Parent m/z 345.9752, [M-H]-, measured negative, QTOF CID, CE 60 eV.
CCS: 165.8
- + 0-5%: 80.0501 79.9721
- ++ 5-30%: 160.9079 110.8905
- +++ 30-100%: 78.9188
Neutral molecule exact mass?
346.9827
Suggest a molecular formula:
C12H14BrNO4S
Annotate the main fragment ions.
160.9079 C4H2BrS-; 78.9188 Br-
Determine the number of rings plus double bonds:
6
Proposed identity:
1-(4-bromothiophene-2-carbonyl)-2-(methoxymethyl)pyrrolidine-2-carboxylic acid
Report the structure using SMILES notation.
COCC1(C(=O)O)CCCN1C(=O)c1cc(Br)cs1
